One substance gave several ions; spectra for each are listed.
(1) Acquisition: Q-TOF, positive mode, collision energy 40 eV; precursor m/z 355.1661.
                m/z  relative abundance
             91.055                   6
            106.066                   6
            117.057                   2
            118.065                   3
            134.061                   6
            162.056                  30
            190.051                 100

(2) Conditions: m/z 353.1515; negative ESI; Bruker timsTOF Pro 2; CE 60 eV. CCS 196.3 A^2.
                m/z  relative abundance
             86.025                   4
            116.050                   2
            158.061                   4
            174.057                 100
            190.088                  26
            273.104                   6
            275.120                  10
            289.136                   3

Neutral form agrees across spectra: 354.1588 from 355.1661 as [M+H]+; 354.1588 from 353.1515 as [M-H]-.
{"formula": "C20H22N2O4", "fragments": "from the [M+H]+ precursor, 190.051 C10H8NO3+, 162.056 C9H8NO2+, 134.061 C8H8NO+, 118.065 C8H8N+, 106.066 C7H8N+", "smiles": "CC(C)(C)c1ccc(O)c(NC(=O)c2cccc(N3CCOC3=O)c2)c1"}
